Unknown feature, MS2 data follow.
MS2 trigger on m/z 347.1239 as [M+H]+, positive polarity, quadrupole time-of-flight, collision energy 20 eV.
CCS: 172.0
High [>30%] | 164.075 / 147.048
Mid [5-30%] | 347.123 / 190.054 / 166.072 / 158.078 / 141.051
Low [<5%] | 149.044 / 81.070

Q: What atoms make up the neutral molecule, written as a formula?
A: C15H20F2N2O3S
Q: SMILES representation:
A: O=C(NCCc1ccc(F)c(F)c1)NCC1CCS(=O)(=O)CC1
